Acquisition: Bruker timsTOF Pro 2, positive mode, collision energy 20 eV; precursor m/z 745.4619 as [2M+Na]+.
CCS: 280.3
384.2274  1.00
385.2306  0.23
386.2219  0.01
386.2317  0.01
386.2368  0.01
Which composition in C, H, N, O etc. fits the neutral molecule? C20H31N3O3.
